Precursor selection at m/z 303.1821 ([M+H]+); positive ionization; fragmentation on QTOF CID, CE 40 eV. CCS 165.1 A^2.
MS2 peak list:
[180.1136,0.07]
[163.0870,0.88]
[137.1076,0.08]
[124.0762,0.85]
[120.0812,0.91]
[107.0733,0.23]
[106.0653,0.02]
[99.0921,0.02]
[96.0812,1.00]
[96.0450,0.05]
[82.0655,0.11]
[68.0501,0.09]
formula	C16H22N4O2
smiles	c1(CCNC(=O)NC2CC(=O)N(C3CC3)C2)ccc(C)nc1
